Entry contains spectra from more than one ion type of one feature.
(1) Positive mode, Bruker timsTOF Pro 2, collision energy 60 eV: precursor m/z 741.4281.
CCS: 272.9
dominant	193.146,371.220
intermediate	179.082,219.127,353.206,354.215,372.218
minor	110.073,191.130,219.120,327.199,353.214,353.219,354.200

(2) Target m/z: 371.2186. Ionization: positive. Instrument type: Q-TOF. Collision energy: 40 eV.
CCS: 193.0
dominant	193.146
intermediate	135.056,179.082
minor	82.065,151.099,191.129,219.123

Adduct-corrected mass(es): 370.2104 from 741.4281 as [2M+H]+, 370.2113 from 371.2186 as [M+H]+.
Formula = C19H26N6O2
Fragments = from the [M+H]+ precursor, 193.146 C10H17N4+; 191.129 C10H15N4+; 179.082 C9H11N2O2+; 135.056 C7H7N2O+
Smiles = CC1Cc2c(C(=O)N3CCC(c4nncn4C4CC4)CC3)n[nH]c2C(C)O1
